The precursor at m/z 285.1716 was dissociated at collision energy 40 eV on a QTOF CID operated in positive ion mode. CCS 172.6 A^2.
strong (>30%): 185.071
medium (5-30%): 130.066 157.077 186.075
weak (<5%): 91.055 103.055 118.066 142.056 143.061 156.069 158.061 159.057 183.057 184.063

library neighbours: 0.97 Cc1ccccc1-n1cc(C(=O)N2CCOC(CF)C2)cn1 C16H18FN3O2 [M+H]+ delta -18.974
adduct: [M+H]+
neutral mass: 284.1637
formula: C16H20N4O
fragments: 185.071 C11H9N2O+, 159.057 C9H7N2O+, 157.077 C10H9N2+
rdbe: 9
groups: amide, primary amine, benzene ring, piperidine, pyrazole
smiles: Cc1ccccc1-n1cc(C(=O)N2CCC(N)CC2)cn1
